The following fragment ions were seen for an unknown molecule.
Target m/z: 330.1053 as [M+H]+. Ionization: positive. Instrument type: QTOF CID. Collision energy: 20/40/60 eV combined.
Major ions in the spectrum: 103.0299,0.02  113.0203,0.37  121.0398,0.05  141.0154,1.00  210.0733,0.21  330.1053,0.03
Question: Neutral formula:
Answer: C17H13F2N3O2
Question: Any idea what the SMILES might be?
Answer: N#Cc1ccc(OC2CCN(C(=O)c3ccc(F)c(F)c3)C2)nc1
